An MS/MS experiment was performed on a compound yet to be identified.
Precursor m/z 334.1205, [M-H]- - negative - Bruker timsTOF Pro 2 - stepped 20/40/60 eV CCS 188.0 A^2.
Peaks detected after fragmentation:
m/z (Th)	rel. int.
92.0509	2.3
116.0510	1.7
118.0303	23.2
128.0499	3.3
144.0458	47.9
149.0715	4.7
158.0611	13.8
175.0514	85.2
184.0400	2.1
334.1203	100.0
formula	C19H17N3O3
groups	amide; benzene ring; pyridine
smiles	CNC(=O)c1cccc(NC(=O)Cn2ccc3ccccc3c2=O)c1
